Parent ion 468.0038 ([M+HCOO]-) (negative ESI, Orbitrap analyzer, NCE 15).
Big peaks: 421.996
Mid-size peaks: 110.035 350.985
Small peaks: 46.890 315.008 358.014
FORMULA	C17H12Cl3N5O2
CLASS	Benzophenones
NAME	Carboxyamidotriazole
SMILES	NC(=O)c1nnn(Cc2cc(Cl)c(C(=O)c3ccc(Cl)cc3)c(Cl)c2)c1N
